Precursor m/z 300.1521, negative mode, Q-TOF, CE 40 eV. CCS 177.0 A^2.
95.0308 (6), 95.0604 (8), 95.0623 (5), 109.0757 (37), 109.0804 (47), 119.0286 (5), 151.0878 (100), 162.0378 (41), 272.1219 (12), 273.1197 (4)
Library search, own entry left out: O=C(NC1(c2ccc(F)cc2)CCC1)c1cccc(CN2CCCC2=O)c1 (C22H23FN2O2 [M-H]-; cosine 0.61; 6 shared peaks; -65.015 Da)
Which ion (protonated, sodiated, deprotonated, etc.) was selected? [M-H]-
From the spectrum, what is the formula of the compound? C17H20FN3O
Write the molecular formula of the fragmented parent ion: C17H19FN3O-
Product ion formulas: 272.1219 C15H15FN3O-, 162.0378 C9H5FNO-, 109.0757 C6H9N2-, 95.0604 C5H7N2-, 95.0308 C6H4F-
What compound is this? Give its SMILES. CCc1cc(C(=O)NC2(c3cccc(F)c3)CCC2)n(C)n1
What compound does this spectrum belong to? 3-ethyl-N-[1-(3-fluorophenyl)cyclobutyl]-1-methyl-1H-pyrazole-5-carboxamide
